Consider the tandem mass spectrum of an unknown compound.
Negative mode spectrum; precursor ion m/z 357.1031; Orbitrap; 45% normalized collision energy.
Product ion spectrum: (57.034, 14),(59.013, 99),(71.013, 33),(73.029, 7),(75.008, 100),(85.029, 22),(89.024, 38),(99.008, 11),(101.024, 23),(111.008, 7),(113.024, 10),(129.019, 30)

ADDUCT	[M-H]-
NEUTRAL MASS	358.1111
PRECURSOR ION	C12H21O12-
FRAGMENTS	129.019 C5H5O4-, 101.024 C4H5O3-, 89.024 C3H5O3-, 85.029 C4H5O2-, 75.008 C2H3O3-, 71.013 C3H3O2-, 59.013 C2H3O2-, 57.034 C3H5O-
DIAGNOSTIC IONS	113.024 = hexuronic-acid or hexose ring fragment; 59.013 = acetate or sugar cross-ring ion
FORMULA	C12H22O12
RDBE	2
CLASS	Fatty Acyls / Fatty acyl glycosides
GROUPS	carboxylic acid; alcohol; glycoside
SMILES	O=C(O)C(O)C(O)C(OC1OC(CO)C(O)C(O)C1O)C(O)CO
NAME	Lactobionic acid
